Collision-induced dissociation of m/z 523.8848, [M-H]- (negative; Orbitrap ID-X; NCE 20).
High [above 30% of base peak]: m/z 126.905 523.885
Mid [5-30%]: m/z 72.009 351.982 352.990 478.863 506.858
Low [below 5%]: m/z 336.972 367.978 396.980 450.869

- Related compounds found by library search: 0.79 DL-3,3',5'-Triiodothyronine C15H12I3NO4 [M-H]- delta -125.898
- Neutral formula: C15H13I2NO4
- Which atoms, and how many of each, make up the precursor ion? C15H12I2NO4-
- Neutral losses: H3N (ammonia) to 506.858
- How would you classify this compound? Amino acids, peptides, and analogues
- Biosynthetic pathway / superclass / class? Amino acids and Peptides / Small peptides / Aminoacids
- functional_groups: carboxylic acid, phenol, primary amine, benzene ring
- SMILES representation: Ic1cc(CC(N)C(=O)O)ccc1Oc1ccc(O)c(I)c1
- Proper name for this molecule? 3,3'-Diiodo-L-thyronine
- What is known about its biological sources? Homo sapiens
